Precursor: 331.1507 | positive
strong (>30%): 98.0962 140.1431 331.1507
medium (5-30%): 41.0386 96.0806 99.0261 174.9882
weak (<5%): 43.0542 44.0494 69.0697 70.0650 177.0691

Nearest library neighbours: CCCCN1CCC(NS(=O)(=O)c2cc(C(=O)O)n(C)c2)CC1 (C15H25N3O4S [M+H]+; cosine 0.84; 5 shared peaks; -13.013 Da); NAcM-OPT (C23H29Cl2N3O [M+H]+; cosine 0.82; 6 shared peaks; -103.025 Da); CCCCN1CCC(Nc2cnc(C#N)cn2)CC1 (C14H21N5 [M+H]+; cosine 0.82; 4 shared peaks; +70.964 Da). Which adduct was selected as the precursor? [M+H]+. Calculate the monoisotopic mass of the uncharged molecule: 330.1436. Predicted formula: C15H26N2O2S2. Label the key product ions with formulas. 140.1431 C9H18N+, 99.0261 C5H7S+, 98.0962 C6H12N+, 96.0806 C6H10N+, 41.0386 C3H5+. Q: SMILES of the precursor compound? CCc1ccc(S(=O)(=O)NCC2CCN(C(C)C)CC2)s1. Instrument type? Orbitrap ID-X, MSn scans merged into one pseudo-MS2. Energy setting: stepped or merged NCE 20/40/45/60.
